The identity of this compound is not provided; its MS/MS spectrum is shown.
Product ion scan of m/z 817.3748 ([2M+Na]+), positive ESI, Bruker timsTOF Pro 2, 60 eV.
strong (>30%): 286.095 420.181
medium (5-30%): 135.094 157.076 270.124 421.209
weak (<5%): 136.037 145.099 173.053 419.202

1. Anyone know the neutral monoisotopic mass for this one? 397.1914
2. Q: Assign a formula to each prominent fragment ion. 420.181 C21H24FN5NaO2+; 286.095 C16H13N3NaO+; 157.076 C10H9N2+
3. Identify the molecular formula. C21H24FN5O2
4. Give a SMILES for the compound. n1c(-c2ccc(C)c(F)c2)noc1CCC(=O)N(C)C1CCCc2c1cnn2C
